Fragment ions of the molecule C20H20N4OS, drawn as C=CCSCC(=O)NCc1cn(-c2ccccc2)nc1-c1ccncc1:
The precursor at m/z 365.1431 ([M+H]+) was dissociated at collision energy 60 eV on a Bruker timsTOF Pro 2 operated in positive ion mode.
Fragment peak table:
>30%: 104.051; 117.058; 131.061; 157.065; 206.086; 232.088; 233.096; 234.103; 249.115. 5-30%: 93.058; 105.048; 142.054; 156.057; 178.079; 204.082; 205.082; 207.090; 218.083; 222.104; 251.130.
CCS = 194.7
